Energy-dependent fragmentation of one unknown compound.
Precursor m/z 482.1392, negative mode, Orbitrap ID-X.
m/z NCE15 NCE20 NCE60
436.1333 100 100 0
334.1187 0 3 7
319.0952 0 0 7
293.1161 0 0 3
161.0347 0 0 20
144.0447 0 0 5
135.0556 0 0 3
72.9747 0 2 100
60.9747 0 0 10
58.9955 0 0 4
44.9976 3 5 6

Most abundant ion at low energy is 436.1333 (C23H22N3O4S-); at high energy it is 72.9747 (C2HOS-).
{"adduct": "[M+HCOO]-", "fragments": "436.1333 C23H22N3O4S-; 72.9747 C2HOS-", "formula": "C23H23N3O4S", "class": "Benzenoids > Benzene and substituted derivatives", "smiles": "COc1ccc2[nH]cc(CCNC(=O)c3ccc(NC(=O)C4=CSCCO4)cc3)c2c1", "name": "N-(4-{[2-(5-METHOXY-1H-INDOL-3-YL)ETHYL]CARBAMOYL}PHENYL)-5,6-DIHYDRO-1,4-OXATHIINE-2-CARBOXAMIDE"}
